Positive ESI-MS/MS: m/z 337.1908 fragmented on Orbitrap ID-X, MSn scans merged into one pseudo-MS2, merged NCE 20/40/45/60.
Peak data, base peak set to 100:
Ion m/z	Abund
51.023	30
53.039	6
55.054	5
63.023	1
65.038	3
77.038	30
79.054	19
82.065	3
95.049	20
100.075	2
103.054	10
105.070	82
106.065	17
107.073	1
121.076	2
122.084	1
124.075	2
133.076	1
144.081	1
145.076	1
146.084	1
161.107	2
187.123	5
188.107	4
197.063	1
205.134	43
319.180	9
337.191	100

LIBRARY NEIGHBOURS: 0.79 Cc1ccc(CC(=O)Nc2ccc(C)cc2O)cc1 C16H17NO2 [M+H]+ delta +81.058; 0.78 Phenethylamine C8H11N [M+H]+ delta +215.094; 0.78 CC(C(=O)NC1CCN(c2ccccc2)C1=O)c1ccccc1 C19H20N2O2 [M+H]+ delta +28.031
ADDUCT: [M+H]+
CANDIDATE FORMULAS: C21H24N2O2 (-0.8 ppm), C13H26ClFN6O (-1.6 ppm), C16H27F3N2S (-3.5 ppm), C15H30Cl2N4 (-3.7 ppm), C18H25FN2O3 (-4.2 ppm); 15 CHNOPSFCl formulas within 5 ppm
FORMULA: C21H24N2O2
PRECURSOR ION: C21H25N2O2+
SMILES: c1ccc(C)cc1CC(=O)Nc1ccc(C)c(N2CCCCC2=O)c1
